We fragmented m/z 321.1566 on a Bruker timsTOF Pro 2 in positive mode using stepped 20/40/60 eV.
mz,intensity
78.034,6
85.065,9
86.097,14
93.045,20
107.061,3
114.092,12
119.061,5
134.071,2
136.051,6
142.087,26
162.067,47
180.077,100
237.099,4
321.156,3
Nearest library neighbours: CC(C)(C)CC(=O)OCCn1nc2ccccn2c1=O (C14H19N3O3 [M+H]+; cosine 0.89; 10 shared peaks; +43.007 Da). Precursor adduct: [M+H]+. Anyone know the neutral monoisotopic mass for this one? 320.1485. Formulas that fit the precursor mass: C8H17F5N8 (-1.0 ppm), C15H20N4O4 (+2.7 ppm), C13H22F2N4OS (+3.4 ppm), C13H17FN8O (-5.0 ppm), C10H21ClN8O2 (+5.4 ppm); 31 CHNOPSFCl formulas within 10 ppm. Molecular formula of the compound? C15H20N4O4. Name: 2-{3-oxo-2H,3H-[1,2,4]triazolo[4,3-a]pyridin-2-yl}ethyl 2-(2-methylbutanamido)acetate. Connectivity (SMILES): C(COC(=O)CNC(=O)C(C)CC)n1nc2ccccn2c1=O.
